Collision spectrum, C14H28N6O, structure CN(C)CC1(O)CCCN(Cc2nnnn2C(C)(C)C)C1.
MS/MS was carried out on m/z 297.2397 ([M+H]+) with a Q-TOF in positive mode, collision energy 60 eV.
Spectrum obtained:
STRONG (above 30% of base peak): 107.073, 108.081, 110.097, 126.092
MEDIUM (5-30%): 84.081, 93.057, 96.081, 98.097, 113.083, 114.092, 128.108
CCS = 171.1
